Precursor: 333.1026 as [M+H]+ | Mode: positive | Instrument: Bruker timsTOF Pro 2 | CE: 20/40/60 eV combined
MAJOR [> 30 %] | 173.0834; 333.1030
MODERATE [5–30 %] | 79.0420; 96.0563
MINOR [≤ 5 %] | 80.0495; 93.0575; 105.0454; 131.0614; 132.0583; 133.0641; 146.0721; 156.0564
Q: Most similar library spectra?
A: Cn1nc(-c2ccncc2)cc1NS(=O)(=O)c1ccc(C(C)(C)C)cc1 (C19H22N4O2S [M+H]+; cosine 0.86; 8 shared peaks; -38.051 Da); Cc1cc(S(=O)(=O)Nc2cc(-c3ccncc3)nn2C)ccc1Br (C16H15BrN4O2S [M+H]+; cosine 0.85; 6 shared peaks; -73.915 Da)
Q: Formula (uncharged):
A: C15H16N4O3S
Q: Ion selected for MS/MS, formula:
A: C15H17N4O3S+
Q: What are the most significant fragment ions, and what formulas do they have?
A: 173.0834 C9H9N4+; 156.0564 C9H6N3+; 96.0563 C4H6N3+; 79.0420 C5H5N+
Q: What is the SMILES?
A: Cc1cc(S(=O)(=O)Nc2ccnn2Cc2cccnc2)c(C)o1
